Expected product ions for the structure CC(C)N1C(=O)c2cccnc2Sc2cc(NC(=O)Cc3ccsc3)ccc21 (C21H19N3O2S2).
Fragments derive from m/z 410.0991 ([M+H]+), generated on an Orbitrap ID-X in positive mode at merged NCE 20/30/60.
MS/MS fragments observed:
m/z Height
410.0987 99
377.1194 10
368.0519 7
335.0725 5
286.1011 65
270.0335 13
253.1211 14
244.0540 35
243.0462 13
211.0741 100
210.0663 4
97.0104 48
